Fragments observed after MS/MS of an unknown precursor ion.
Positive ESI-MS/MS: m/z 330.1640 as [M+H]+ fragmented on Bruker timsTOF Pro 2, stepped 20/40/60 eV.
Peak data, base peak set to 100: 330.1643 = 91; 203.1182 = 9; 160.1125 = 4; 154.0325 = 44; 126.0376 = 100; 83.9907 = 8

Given [M+H]+, one obtains M = 330.1640 - 1.0073 = 329.1567 Da.
Taking C18H23N3OS from the 39 candidates at 10 ppm (+1.6 ppm error, RDBE 9).
Explained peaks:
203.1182 C12H15N2O+, loss of C6H9NS
160.1125 C11H14N+, loss of C7H10N2OS
154.0325 C7H8NOS+, loss of C11H16N2
126.0376 C6H8NS+, loss of C12H16N2O
83.9907 C3H2NS+, loss of C15H22N2O
Structural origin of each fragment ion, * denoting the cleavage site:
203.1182 *C(=O)N1CCC(Cc2ccccn2)CC1
160.1125 *CCC(CC*)Cc1ccccn1
154.0325 *C(=O)c1cnc(CCC)s1
126.0376 *c1cnc(CCC)s1
The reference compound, CCCc1ncc(C(=O)N2CCC(Cc3ccccn3)CC2)s1, has the formula C18H23N3OS.
